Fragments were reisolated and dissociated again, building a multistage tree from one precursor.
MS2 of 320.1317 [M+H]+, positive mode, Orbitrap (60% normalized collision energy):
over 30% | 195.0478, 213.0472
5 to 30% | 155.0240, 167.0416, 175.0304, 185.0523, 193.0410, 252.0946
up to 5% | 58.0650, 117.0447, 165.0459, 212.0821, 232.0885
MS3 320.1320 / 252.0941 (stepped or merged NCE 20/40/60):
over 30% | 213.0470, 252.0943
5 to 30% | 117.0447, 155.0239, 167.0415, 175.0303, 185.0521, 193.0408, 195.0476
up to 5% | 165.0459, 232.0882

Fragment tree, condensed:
C15H16F2N5O+, minus C3H4N2 gives C12H12F2N3O+
Q: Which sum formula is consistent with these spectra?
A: C15H15F2N5O
Q: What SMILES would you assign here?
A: CN(CCn1cccn1)C(=O)c1cccc2[nH]c(C(F)F)nc12
